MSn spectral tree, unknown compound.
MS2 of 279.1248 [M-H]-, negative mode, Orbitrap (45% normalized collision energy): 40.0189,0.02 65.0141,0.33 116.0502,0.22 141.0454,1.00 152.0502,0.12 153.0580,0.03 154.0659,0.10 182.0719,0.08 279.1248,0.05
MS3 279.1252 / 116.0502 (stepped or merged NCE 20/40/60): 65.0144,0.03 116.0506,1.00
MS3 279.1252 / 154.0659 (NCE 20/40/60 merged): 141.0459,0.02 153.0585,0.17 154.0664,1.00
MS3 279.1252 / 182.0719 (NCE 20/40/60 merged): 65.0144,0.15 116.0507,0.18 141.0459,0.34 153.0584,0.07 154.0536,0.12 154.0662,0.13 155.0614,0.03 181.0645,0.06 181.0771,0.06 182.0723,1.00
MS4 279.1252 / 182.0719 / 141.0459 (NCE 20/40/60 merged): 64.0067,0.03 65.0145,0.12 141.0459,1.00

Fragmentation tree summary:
C16H15N4O-, minus C8H9N3O gives C8H6N-
C16H15N4O-, minus C5H7NO gives C11H8N3-, minus C2H3N gives C9H5N2-
formula: C16H16N4O
smiles: O=C(NCC1CC1)c1cc(-c2c[nH]c3ccccc23)n[nH]1
